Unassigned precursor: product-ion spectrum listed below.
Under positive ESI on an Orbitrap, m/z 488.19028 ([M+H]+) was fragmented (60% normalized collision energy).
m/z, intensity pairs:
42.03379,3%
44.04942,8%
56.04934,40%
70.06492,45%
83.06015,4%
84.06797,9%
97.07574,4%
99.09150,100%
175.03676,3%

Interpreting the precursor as [M+H]+ gives M = 488.19028 - 1.0073, i.e. 487.1830 Da.
133 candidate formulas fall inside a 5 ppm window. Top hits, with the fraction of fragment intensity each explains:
C21H29Cl2F2N7 +0.1 ppm, 100%
C24H24F3N5O3 -0.2 ppm, 100%
C19H30N5O8P -0.4 ppm, 100%
C18H26FN7O8 +0.6 ppm, 100%
C20H30ClN5O7 -0.8 ppm, 100%
Fragment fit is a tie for C24H24F3N5O3 and C21H29Cl2F2N7. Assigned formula C24H24F3N5O3 (-0.2 ppm, RDBE 14).
Assigned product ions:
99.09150 C5H11N2+, loss of C19H14F3N3O3
97.07574 C5H9N2+, loss of C19H16F3N3O3
84.06797 C4H8N2+, loss of C20H17F3N3O3
83.06015 C4H7N2+, loss of C20H18F3N3O3
70.06492 C4H8N+, loss of C20H17F3N4O3
56.04934 C3H6N+, loss of C21H19F3N4O3
44.04942 C2H6N+, loss of C22H19F3N4O3
Verdict: c1(C)cc(-c2nc(CN3CCNCC3)no2)cc2c1C(=O)N(Cc1ccc(OC(F)(F)F)cc1)C2 (formula C24H24F3N5O3).
